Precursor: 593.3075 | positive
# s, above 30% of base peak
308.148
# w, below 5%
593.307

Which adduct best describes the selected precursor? [2M+Na]+. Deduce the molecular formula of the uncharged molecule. C15H19N5O. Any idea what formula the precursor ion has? C30H38N10NaO2+. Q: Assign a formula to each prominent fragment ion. 308.148 C15H19N5NaO+. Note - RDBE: 9. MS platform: Bruker timsTOF Pro 2. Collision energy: 20 eV. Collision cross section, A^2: 245.9.
